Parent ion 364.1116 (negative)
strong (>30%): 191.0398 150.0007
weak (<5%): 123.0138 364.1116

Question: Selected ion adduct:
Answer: [M-H]-
Question: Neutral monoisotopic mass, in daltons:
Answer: 365.1198
Question: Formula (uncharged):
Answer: C20H19N3O2S
Question: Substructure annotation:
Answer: amide, thioether, benzene ring
Question: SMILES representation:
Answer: Cc1ccccc1-c1nnc(CSc2ccc(NC(=O)C3CC3)cc2)o1
Question: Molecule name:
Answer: N-[4-({[5-(2-METHYLPHENYL)-1,3,4-OXADIAZOL-2-YL]METHYL}SULFANYL)PHENYL]CYCLOPROPANECARBOXAMIDE
Question: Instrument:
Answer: Orbitrap ID-X
Question: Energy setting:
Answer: merged NCE 20/30/60
